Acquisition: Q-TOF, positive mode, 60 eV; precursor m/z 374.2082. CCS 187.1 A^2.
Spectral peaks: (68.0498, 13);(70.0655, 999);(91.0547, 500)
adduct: [M+H]+
formula: C20H27N3O4
precursor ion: C20H28N3O4+
fragments: 91.0547 C7H7+, 70.0655 C4H8N+
smiles: CN(CC(=O)N1CCOCC1)C(=O)C1CCCN1C(=O)Cc1ccccc1
